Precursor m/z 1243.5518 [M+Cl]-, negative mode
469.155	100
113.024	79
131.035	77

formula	C57H92O27
fragments	469.155 C18H29O14-, 131.035 C5H7O4-, 113.024 C5H5O3-
diagnostic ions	113.024 = hexuronic-acid or hexose ring fragment
class	Lipids and lipid-like molecules > Prenol lipids > Terpene glycosides
np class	Terpenoids; Triterpenoids; Oleanane triterpenoids
name	Butyroside A
smiles	CC1OC(OC2C(OC(=O)C34CCC(C)(C)CC3C3=CCC5C6(C)CC(O)C(OC7OC(CO)C(O)C(O)C7O)C(C)(CO)C6C(O)CC5(C)C3(C)CC4)OCC(O)C2O)C(O)C(O)C1OC1OCC(O)C(OC2OCC(O)(CO)C2O)C1O
main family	Sapotaceae
instrument	Orbitrap ID-X
collision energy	NCE 30
